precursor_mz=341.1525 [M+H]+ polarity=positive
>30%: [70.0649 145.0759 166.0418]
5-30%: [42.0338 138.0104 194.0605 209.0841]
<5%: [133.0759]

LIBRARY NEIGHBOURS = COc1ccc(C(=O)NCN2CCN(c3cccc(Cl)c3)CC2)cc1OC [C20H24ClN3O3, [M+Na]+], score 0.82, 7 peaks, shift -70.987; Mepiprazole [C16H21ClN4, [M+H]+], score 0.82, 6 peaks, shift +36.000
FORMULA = C19H21ClN4
FRAGMENTS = 209.0841 C11H14ClN2+; 194.0605 C10H11ClN2+; 166.0418 C9H9ClN+; 145.0759 C9H9N2+; 138.0104 C7H5ClN+; 133.0759 C8H9N2+; 70.0649 C4H8N+; 42.0338 C2H4N+
SMILES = Cn1c(CN2CCN(c3cccc(Cl)c3)CC2)nc2ccccc21
INSTRUMENT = Orbitrap ID-X
COLLISION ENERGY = NCE 60
